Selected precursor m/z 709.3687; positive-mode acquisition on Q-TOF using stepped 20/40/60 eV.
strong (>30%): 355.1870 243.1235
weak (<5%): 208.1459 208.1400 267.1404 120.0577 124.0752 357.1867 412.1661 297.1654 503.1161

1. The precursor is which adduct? [2M+H]+
2. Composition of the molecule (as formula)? C18H22N6O2
3. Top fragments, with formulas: 355.1870 C18H23N6O2+, 243.1235 C13H15N4O+, 208.1459 C11H18N3O+
4. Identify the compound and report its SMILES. CC(C)c1nc(C2CCCCCN2C(=O)c2nccn3ccnc23)no1
